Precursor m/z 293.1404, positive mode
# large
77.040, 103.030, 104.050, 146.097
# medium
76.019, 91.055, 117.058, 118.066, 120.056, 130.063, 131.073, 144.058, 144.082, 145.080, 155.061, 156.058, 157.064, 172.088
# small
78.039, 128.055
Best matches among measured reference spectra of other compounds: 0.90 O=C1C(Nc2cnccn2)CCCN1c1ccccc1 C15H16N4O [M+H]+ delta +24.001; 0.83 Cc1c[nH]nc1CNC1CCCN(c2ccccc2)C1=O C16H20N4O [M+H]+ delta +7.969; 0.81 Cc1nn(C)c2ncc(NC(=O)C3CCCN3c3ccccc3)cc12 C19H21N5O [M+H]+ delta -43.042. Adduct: [M+H]+. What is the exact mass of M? 292.1324. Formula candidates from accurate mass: C17H16N4O (+2.4 ppm), C12H22FN2O3P (-7.1 ppm), C11H21ClN4O3 (+9.9 ppm); 25 CHNOPSFCl formulas within 10 ppm. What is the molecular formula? C17H16N4O. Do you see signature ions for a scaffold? 77.040 = phenyl. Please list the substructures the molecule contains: lactam, nitrile, benzene ring, pyridine. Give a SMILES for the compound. N#Cc1cccnc1NC1CCCN(c2ccccc2)C1=O. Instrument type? Bruker timsTOF Pro 2. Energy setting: 60 eV. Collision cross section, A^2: 170.7.
